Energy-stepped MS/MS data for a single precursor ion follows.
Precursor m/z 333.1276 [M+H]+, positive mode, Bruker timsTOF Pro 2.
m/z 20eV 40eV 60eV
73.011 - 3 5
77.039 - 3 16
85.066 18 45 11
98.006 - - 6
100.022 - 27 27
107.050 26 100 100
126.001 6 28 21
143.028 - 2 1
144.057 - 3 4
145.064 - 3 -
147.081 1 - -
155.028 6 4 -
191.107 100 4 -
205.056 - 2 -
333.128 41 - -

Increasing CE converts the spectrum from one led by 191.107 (C12H15O2+) to one led by 107.050 (C7H7O+).
Dominant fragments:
191.107 C12H15O2+, 126.001 C5H4NOS+, 107.050 C7H7O+, 100.022 C4H6NS+, 85.066 C5H9O+, 77.039 C6H5+
Predicted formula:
C17H20N2O3S
Name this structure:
4-methyl-N-({4-[(oxolan-2-yl)methoxy]phenyl}methyl)-1,3-thiazole-5-carboxamide
Predicted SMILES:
Cc1ncsc1C(=O)NCc1ccc(OCC2CCCO2)cc1
